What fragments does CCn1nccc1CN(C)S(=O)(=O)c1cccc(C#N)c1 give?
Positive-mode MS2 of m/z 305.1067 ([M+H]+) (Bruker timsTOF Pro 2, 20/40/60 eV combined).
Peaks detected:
mid (5 to 30%):
95.061,102.034,109.076,110.075,124.087,209.038
high (over 30%):
81.045,305.107
